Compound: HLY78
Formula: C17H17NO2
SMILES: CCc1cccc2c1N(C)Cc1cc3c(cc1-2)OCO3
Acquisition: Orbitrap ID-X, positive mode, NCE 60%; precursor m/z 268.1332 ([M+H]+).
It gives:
157.089 5
165.070 7
167.073 6
180.081 22
181.089 95
182.097 21
194.096 5
195.104 16
208.076 14
209.084 57
210.092 16
210.128 20
223.100 14
224.071 38
237.079 8
238.087 23
238.123 8
239.094 33
252.102 100
